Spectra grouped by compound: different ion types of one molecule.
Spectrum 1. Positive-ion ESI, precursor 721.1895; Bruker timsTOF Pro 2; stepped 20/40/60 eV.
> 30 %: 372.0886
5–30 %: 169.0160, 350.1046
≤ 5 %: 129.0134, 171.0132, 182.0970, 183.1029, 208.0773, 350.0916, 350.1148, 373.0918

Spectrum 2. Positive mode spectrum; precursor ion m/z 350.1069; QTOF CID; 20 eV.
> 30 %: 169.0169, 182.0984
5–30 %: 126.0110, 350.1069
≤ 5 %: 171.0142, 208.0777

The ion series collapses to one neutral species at 349.1001 from 721.1895 as [2M+Na]+, 349.0996 from 350.1069 as [M+H]+.
Formula	C17H17ClFN3O2
Fragments	from the [2M+Na]+ precursor, 372.0886 C17H17ClFN3NaO2+
Smiles	O=C(NCc1ccc(Cl)cn1)N1CCOC(c2cccc(F)c2)C1
